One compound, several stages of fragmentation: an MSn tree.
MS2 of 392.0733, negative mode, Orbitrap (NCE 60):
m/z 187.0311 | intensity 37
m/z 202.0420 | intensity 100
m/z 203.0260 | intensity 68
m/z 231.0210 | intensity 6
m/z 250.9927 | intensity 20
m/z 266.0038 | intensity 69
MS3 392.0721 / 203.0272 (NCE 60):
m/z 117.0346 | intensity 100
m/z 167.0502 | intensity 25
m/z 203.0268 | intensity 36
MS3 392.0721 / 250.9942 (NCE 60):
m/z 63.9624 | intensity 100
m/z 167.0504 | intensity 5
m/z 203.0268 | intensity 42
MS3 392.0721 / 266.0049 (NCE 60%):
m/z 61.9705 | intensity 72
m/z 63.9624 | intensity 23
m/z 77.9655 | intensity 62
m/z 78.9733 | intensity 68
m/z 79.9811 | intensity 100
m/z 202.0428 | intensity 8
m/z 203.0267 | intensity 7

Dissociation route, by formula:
C19H19ClNO4S-, minus C7H11NO2 gives C12H8ClO2S-
C19H19ClNO4S-, minus C7H10O2 gives C12H9ClNO2S-
adduct: [M-H]-
formula: C19H20ClNO4S
smiles: O=C(O)C1(NS(=O)(=O)c2ccc(-c3ccc(Cl)cc3)cc2)CCCCC1
